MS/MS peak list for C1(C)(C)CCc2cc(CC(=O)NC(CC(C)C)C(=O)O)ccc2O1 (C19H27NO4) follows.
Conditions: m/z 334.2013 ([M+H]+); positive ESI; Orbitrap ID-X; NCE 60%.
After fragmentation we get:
major: 86.0963	133.0648	157.1012	175.1118
moderate: 91.0541	117.0699	119.0491	121.0648	137.0597
minor: 44.0495	81.0697	105.0698	119.0855	142.0778	147.1169	160.0883
